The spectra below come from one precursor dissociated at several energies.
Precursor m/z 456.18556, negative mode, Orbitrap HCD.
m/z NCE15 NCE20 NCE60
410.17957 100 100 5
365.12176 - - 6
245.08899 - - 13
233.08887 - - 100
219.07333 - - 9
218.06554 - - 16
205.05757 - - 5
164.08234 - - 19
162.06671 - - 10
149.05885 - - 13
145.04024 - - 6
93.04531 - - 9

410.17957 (C22H22F2N5O-) rules the low-energy spectrum, and 233.08887 (C13H11F2N2-) rules the high-energy one.
Which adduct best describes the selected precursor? [M+HCOO]-. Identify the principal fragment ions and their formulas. 410.17957 C22H22F2N5O-; 245.08899 C14H11F2N2-; 233.08887 C13H11F2N2-; 218.06554 C12H8F2N2-; 164.08234 C8H10N3O-; 162.06671 C8H8N3O-; 149.05885 C7H7N3O-. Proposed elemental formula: C22H23F2N5O. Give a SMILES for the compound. CN(C)C(=O)c1cccnc1N1CCC(c2ncc(-c3ccc(F)c(F)c3)[nH]2)CC1.
